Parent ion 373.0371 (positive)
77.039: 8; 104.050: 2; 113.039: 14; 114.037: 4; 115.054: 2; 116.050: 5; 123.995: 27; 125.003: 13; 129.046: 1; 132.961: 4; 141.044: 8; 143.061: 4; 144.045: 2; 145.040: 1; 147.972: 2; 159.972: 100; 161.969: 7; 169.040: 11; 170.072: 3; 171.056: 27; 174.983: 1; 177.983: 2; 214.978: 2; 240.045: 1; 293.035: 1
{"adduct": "[M+H]+", "formula": "C16H10Cl2N6O", "precursor_ion": "C16H11Cl2N6O+", "smiles": "O=c1c2cnn(-c3ccccc3)c2nnn1Cc1ncc(Cl)cc1Cl", "instrument": "Bruker timsTOF Pro 2", "collision_energy": "40 eV", "ccs": "183.8"}
